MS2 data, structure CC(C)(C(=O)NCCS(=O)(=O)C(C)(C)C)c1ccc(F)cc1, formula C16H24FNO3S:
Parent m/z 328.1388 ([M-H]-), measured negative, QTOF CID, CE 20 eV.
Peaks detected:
strong (>30%): 121.033
medium (5-30%): 272.077 328.139
weak (<5%): 63.962
CCS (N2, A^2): 176.7
